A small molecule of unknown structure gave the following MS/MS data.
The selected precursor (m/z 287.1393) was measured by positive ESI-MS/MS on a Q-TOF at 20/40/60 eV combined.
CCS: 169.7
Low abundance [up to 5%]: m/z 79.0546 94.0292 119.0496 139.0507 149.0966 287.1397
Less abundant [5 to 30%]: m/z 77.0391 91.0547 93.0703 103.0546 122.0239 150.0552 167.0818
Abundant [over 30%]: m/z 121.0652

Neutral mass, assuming [M+H]+: 287.1393 - 1.0073 = 286.1320 Da.
Within 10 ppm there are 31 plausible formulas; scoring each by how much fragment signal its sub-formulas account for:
C16H18N2O3 +1.0 ppm, 100%
C13H19FN2O4 -3.0 ppm, 100%
C10H19N6O2P +4.6 ppm, 100%
Candidate C16H18N2O3 preferred (+1.0 ppm, RDBE 9); candidates such as C13H19FN2O4 achieve the same coverage only with more heteroatom kinds.
Product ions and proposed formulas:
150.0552 C8H8NO2+, loss of C8H11NO
122.0239 C6H4NO2+, loss of C10H15NO
121.0652 C8H9O+, loss of C8H10N2O2
103.0546 C8H7+, loss of C8H12N2O3
93.0703 C7H9+, loss of C9H10N2O3
91.0547 C7H7+, loss of C9H12N2O3
77.0391 C6H5+, loss of C10H14N2O3
Which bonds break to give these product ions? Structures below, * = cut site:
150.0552 *C(=O)c1cccnc1OCC
122.0239 *Oc1ncccc1C(*)=O
121.0652 *C1CCCc2occc21
The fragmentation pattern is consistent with CCOc1ncccc1C(=O)NC1CCCc2occc21, formula C16H18N2O3.
